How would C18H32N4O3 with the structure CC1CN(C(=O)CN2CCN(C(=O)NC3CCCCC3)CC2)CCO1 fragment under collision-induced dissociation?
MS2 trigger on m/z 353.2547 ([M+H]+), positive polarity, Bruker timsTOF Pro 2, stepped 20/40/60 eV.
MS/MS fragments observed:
70.066	7
84.068	3
99.092	76
125.072	4
228.172	100
353.256	2
Collision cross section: 199.9
